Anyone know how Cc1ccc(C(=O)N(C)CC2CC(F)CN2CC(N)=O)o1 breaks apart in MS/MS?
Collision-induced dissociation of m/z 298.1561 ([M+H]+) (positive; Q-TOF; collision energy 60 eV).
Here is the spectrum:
+++, over 30%	94.0653 [C6H8N+],109.0286 [C6H5O2+]
++, 5 to 30%	67.0543 [C5H7+],80.0496 [C5H6N+],82.0654 [C5H8N+],95.0492,114.0717 [C6H9FN+]
+, up to 5%	93.0575 [C6H7N+]
